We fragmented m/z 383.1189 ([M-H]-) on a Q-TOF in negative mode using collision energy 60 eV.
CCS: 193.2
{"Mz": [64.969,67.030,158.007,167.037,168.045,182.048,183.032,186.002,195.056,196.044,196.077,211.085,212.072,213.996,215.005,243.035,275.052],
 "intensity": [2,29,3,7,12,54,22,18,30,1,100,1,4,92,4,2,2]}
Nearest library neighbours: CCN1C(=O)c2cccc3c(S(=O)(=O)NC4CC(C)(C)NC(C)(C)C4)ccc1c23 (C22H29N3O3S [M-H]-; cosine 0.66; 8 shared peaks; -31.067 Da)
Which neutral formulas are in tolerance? C19H20N4O3S (+1.5 ppm), C15H26Cl2F4O2 (+4.1 ppm), C18H22ClF5O (-4.6 ppm), C12H23F3O10 (+4.8 ppm), C15H16N10OS (+8.5 ppm); 133 CHNOPSFCl formulas within 10 ppm
Proposed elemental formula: C19H20N4O3S
Structure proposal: CCN1C(=O)c2cccc3c(S(=O)(=O)NCCCn4ccnc4)ccc1c23
